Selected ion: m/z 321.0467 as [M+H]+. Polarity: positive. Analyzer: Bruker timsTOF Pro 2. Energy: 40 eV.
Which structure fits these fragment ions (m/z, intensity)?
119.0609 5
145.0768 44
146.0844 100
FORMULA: C15H13ClN2O2S
RDBE: 10
SMILES: Cc1cccn2cc(CS(=O)(=O)c3cccc(Cl)c3)nc12
